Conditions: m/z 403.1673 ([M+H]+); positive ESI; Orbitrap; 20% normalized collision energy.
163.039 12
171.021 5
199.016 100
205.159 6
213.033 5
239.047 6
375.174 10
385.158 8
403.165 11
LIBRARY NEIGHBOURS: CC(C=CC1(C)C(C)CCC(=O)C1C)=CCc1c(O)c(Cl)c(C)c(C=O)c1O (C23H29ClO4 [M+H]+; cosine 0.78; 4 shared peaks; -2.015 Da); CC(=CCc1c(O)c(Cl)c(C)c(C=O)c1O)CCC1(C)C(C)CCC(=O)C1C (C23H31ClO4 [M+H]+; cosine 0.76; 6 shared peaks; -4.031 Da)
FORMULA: C23H27ClO4
CLASS: Organooxygen compounds / Carbonyl compounds
NAME: Ilicicolin E
SMILES: CC(C=CC1(C)C(C)C=CC(=O)C1C)=CCc1c(O)c(Cl)c(C)c(C=O)c1O
